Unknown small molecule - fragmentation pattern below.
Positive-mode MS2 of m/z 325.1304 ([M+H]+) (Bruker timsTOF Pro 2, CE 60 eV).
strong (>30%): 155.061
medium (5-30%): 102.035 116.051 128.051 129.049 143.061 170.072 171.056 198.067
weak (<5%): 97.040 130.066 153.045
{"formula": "C17H16N4O3", "smiles": "c1cnc(Oc2ccc(-c3noc(COCC4CC4)n3)cc2)nc1"}
